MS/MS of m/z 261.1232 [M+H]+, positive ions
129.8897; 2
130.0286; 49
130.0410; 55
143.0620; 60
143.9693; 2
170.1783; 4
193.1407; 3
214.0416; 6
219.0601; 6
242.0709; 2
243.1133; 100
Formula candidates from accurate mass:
C14H16N2O3 (-0.6 ppm), C11H20ClF3O (+1.7 ppm), C7H16N8OS (-3.3 ppm), C8H17N6O2P (+3.3 ppm), C10H12N8O (+9.7 ppm); 18 CHNOPSFCl formulas within 10 ppm
Candidate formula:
C14H16N2O3
Determine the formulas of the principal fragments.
243.1133 C14H15N2O2+; 143.0620 C9H7N2+; 130.0286 C8H4NO+
Which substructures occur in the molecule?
amide, alcohol, methoxy, nitrile, benzene ring, pyrrolidine
Translate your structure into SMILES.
COC1CC(CO)N(C(=O)c2cccc(C#N)c2)C1
MS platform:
Bruker timsTOF Pro 2
Energy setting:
20/40/60 eV combined
CCS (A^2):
227.2
